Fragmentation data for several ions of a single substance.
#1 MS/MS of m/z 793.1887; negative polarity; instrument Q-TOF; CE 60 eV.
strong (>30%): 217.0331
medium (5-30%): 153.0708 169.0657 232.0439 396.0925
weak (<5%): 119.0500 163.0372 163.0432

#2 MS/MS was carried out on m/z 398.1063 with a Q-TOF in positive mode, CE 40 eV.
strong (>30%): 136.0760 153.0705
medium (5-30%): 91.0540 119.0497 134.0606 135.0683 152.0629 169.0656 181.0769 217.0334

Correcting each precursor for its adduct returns 397.0980 from 793.1887 as [2M-H]-; 397.0990 from 398.1063 as [M+H]+.
Question: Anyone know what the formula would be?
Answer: C21H19NO5S
Question: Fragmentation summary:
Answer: from the [M+H]+ precursor, 153.0705 C12H9+, 136.0760 C8H10NO+, 134.0606 C8H8NO+, 119.0497 C8H7O+, 91.0540 C7H7+
Question: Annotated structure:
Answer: O=C(O)C(Cc1ccc(O)cc1)NS(=O)(=O)c1ccc(-c2ccccc2)cc1
